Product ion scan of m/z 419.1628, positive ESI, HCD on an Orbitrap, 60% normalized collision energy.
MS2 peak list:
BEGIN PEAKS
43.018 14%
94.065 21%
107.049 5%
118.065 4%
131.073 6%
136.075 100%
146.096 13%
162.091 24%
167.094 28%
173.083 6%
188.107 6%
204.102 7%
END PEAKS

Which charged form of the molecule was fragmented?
[M+H]+
Which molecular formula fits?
C21H26N2O5S
Which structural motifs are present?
amide, sulfonamide, benzene ring, morpholine, furan
Predicted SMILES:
CC(=O)N1CCc2ccc(S(=O)(=O)N3CCOCC3c3ccc(C)o3)cc2CC1
